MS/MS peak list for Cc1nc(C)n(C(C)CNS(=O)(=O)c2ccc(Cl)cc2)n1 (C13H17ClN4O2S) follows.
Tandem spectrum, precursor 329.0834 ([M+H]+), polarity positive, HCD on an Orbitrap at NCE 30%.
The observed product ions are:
98.071:100[C4H8N3+] 139.006:2 174.961:36[C6H4ClO2S+] 232.019:27[C9H11ClNO2S+] 329.083:28[C13H18ClN4O2S+]
